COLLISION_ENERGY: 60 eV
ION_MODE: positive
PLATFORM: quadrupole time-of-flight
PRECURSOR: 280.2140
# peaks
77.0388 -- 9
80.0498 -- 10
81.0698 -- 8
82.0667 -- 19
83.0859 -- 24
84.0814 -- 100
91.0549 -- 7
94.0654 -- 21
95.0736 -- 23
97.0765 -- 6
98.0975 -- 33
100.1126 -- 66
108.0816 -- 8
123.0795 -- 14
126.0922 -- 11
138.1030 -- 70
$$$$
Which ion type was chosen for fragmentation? [M+H]+. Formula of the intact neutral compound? C14H25N5O. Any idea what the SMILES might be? CC1CCCN(C(=O)NCc2n[nH]c(C(C)(C)C)n2)C1.
